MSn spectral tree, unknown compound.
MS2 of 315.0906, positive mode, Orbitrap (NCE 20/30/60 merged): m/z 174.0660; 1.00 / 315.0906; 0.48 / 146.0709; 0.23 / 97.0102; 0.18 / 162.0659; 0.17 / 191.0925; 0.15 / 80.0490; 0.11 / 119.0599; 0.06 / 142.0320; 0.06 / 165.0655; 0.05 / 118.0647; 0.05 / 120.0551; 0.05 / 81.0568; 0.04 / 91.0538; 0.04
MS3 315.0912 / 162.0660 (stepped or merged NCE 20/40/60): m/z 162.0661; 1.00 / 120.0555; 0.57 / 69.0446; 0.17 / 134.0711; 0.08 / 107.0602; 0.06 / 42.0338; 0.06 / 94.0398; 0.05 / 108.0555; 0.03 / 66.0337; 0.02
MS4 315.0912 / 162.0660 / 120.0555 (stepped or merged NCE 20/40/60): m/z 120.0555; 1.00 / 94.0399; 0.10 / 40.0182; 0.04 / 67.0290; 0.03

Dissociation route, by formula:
C15H15N4O2S+, minus C7H7NOS gives C8H8N3O+, minus C2H2O gives C6H6N3+
Precursor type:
[M+H]+
Identify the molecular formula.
C15H14N4O2S
Best-matching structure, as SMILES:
O=C(Cc1cccs1)N1CCc2nc3cc[nH]n3c(=O)c2C1
